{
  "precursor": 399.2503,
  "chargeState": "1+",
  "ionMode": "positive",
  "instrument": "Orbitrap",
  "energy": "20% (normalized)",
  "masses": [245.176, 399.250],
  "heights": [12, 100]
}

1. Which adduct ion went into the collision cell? [M+H]+
2. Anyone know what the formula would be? C21H30N6O2
3. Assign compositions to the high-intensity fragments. 245.176 C14H21N4+
4. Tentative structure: Cc1nc(C2CC2)nc(N2CCN(Cc3nnc(C4CCOCC4)o3)CC2)c1C
5. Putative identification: 2-cyclopropyl-4,5-dimethyl-6-(4-{[5-(oxan-4-yl)-1,3,4-oxadiazol-2-yl]methyl}piperazin-1-yl)pyrimidine
